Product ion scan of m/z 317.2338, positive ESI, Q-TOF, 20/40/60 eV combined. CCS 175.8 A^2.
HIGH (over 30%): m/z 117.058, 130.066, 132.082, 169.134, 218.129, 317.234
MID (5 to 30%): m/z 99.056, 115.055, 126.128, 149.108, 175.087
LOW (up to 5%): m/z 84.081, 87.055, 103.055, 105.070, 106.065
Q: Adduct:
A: [M+H]+
Q: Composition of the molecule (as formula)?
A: C18H28N4O
Q: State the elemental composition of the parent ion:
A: C18H29N4O+
Q: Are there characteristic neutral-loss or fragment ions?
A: 84.081 = tetrahydropyridinium (piperidine type)
Q: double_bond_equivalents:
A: 7
Q: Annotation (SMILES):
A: CC1CCN(CCNC(=O)N2CCCC2c2cccnc2)CC1
Q: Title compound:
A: N-[2-(4-methylpiperidin-1-yl)ethyl]-2-(pyridin-3-yl)pyrrolidine-1-carboxamide
